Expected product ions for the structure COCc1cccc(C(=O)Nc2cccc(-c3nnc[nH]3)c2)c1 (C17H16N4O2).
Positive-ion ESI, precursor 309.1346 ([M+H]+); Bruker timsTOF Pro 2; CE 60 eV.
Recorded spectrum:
mass: [89.039, 90.046, 180.079, 91.054, 179.072, 190.065, 207.069, 208.075, 233.072, 205.077, 153.067, 152.063]
y: [999, 312, 185, 144, 141, 140, 133, 116, 113, 107, 98, 95]
CCS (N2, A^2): 180.7
